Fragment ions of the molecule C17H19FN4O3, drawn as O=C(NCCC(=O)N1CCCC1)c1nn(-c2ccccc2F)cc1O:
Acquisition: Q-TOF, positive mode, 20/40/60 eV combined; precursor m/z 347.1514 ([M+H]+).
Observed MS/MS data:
- Faint, 0-5%: 72.081 [C4H10N+]	95.030 [C6H4F+]	98.061 [C5H8NO+]
- Moderate, 5-30%: 122.041	126.092 [C7H12NO+]	234.068 [C11H9FN3O2+]	347.153 [C17H20FN4O3+]
- Intense, 30-100%: 205.042 [C10H6FN2O2+]	276.079 [C13H11FN3O3+]
